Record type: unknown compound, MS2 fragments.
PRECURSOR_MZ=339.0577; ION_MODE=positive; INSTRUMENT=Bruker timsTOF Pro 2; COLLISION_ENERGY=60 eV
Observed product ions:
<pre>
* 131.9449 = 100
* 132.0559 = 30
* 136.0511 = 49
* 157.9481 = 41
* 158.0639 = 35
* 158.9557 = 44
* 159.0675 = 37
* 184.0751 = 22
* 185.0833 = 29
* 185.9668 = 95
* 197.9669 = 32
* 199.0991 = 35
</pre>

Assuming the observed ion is [M+H]+, M is 339.0577 - 1.0073 = 338.0504 Da.
Elemental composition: C12H15BrN6O, +4.0 ppm, RDBE 8.
Given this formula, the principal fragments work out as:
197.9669 C6H5BrN3+, loss of C6H11N3O
185.9668 C5H5BrN3+, loss of C7H11N3O
158.9557 C4H4BrN2+, loss of C8H12N4O
157.9481 C4H3BrN2+, loss of C8H13N4O
136.0511 C6H6N3O+, loss of C6H10BrN3
132.0559 C7H6N3+, loss of C5H10BrN3O
Bond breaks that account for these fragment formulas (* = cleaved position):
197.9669 *CN(C*)c1ncncc1Br
158.9557 *c1ncncc1Br
157.9481 *c1ncncc1Br
136.0511 *C(OC)C(*)c1cn(C)nn1
Result: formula C12H15BrN6O, SMILES C1C(c2cn(C)nn2)C(OC)CN1c1ncncc1Br
